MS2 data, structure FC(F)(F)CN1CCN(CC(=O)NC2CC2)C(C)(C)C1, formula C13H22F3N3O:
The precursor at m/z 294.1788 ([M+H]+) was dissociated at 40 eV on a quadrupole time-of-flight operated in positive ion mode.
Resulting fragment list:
209.127: 1.000 [C9H16F3N2+]
180.100: 0.977 [C8H13F3N+]
84.082: 0.449 [C5H10N+]
126.053: 0.386 [C4H7F3N+]
113.072: 0.283 [C5H9N2O+]
141.103: 0.271 [C7H13N2O+]
153.065: 0.243 [C5H8F3N2+]
166.081: 0.203
110.022: 0.180 [C3H3F3N+]
152.069: 0.178 [C6H9F3N+]
72.046: 0.156 [C3H6NO+]
112.038: 0.136 [C3H5F3N+]
CCS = 165.5
